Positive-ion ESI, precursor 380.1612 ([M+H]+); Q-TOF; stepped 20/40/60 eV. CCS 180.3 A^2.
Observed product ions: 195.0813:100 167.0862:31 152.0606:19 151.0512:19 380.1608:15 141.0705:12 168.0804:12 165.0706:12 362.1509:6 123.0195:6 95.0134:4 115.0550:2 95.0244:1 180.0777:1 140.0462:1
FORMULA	C21H21N3O4
SMILES	O=c1ccc(C(=O)NCC(Cc2ccc3ccccc3c2)C(=O)O)nn1CC
